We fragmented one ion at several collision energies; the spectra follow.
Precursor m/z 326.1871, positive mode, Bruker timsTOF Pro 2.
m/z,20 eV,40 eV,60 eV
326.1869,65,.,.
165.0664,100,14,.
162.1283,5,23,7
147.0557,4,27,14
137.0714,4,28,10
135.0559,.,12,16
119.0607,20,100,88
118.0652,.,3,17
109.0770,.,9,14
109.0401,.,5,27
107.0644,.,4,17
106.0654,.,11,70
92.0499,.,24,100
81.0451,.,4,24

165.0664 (C8H9N2O2+) dominates at low energy and 92.0499 (C6H6N+) at high energy.
{"adduct": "[M+H]+", "formula": "C19H23N3O2", "name": "1-[3-(oxolan-3-yl)-1H-pyrazole-4-carbonyl]-3-(propan-2-yl)-2,3-dihydro-1H-indole", "smiles": "c12ccccc1N(C(=O)c1c[nH]nc1C1CCOC1)CC2C(C)C"}
